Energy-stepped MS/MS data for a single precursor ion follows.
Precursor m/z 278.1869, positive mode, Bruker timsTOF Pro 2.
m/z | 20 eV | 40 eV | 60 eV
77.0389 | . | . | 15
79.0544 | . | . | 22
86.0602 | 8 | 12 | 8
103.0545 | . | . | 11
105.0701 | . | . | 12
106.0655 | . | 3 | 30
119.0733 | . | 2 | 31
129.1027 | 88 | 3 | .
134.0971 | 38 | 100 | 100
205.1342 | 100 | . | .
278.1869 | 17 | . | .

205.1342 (C12H17N2O+) is most intense at low collision energy but is overtaken by 134.0971 (C9H12N+) at high collision energy.
Adduct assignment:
[M+H]+
Give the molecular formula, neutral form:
C15H23N3O2
Enter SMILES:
CCc1cccc(NC(=O)CN(C)CCC(=O)NC)c1
